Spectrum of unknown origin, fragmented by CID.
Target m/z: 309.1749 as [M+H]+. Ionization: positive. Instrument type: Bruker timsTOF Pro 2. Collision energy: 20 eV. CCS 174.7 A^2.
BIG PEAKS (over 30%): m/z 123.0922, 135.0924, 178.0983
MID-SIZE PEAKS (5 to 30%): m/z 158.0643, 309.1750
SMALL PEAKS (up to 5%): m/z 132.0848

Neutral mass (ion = [M+H]+): 309.1749 - 1.0073 = 308.1676 Da.
Of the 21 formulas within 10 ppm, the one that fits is C15H24N4OS (+1.8 ppm, RDBE 6).
Which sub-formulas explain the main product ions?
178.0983 C9H12N3O+, loss of C6H13NS
158.0643 C7H12NOS+, loss of C8H13N3
135.0924 C8H11N2+, loss of C7H14N2OS
123.0922 C7H11N2+, loss of C8H14N2OS
Matched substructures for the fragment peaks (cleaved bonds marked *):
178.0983 *C(=O)NCc1cccnc1N(C)C
158.0643 *C(=O)N1CCSC(C)C1C
135.0924 *Cc1cccnc1N(C)C
123.0922 *c1cccnc1N(C)C
The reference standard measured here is N-{[2-(dimethylamino)pyridin-3-yl]methyl}-2,3-dimethylthiomorpholine-4-carboxamide, C15H24N4OS, CC1SCCN(C(=O)NCc2cccnc2N(C)C)C1C.
